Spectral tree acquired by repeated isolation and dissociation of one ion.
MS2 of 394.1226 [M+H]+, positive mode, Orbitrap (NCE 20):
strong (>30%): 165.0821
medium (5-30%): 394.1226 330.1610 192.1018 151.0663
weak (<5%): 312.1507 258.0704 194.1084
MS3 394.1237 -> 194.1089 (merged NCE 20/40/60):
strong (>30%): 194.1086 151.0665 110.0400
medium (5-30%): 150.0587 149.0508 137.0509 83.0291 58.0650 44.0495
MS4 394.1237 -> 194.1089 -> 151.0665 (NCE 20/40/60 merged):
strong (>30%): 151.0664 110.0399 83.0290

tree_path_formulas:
C18H21FN3O4S+ -(C8H8O4S)-> C10H13FN3+ -(C2H5N)-> C8H8FN2+
Formula: C18H20FN3O4S
Smiles: c1(OCC(=O)NCCN2c3cc(F)ccc3N(C)S2(=O)=O)cccc(C)c1
